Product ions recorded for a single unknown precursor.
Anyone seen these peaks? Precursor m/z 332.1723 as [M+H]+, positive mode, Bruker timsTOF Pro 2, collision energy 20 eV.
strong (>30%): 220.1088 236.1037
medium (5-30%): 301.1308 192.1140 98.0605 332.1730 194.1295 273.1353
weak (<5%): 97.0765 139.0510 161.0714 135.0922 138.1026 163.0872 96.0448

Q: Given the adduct [M+H]+, what is the neutral mass? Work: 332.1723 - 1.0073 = 331.1650 Da.
36 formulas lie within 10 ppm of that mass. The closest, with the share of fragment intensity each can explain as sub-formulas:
C13H22FN5O4 -1.7 ppm, 99%
C16H21N5O3 +1.8 ppm, 100%
C14H23F2N5S +2.4 ppm, 88%
C11H22ClN9O +4.3 ppm, 99%
C10H22N9O2P +4.9 ppm, 100%
Tie-break: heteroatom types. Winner C16H21N5O3 (+1.8 ppm, RDBE 9); runner-up C10H22N9O2P needs more element kinds.
Given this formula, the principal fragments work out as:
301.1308 C15H17N4O3+, loss of methylamine (CH5N)
236.1037 C11H14N3O3+, loss of C5H8N2
220.1088 C11H14N3O2+, loss of C5H8N2O
192.1140 C10H14N3O+, loss of C6H8N2O2
98.0605 C5H8NO+, loss of C11H14N4O2
Interpreted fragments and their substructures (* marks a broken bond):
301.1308 *C(=O)CC(C(=O)NCc1cc(C)no1)C(*)c1cnn(C)c1C
236.1037 *C1C(C(=O)NCc2cc(C)no2)CC(=O)N1C
220.1088 *C(=O)C1CC(=O)N(C)C1c1cnn(C)c1C
192.1140 *C1CC(=O)N(C)C1c1cnn(C)c1C
The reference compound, Cc1cc(CNC(=O)C2CC(=O)N(C)C2c2cnn(C)c2C)on1, has the formula C16H21N5O3.
